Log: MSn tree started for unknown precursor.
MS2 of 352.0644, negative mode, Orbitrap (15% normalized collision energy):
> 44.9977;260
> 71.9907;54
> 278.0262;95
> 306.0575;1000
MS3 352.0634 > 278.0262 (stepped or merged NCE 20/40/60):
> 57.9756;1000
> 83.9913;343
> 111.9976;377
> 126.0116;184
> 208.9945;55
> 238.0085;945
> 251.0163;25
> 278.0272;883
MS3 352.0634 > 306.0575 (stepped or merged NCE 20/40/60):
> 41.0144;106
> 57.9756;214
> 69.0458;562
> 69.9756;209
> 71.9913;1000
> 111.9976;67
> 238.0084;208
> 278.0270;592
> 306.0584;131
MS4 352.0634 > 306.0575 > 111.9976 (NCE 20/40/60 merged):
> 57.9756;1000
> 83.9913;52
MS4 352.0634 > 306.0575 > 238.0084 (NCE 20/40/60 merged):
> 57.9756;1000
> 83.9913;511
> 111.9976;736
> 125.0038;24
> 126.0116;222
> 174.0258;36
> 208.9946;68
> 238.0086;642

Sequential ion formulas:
C14H15ClN5O2S- -(C3H6O2)-> C11H9ClN5S-
C14H15ClN5O2S- -(CH2O2)-> C13H13ClN5S- -(C4H6N)-> C9H7ClN4S-
What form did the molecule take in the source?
[M+HCOO]-
What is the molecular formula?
C13H14ClN5S
Any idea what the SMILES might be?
CCn1c(CNc2ccc(Cl)cc2)nnc1SCC#N
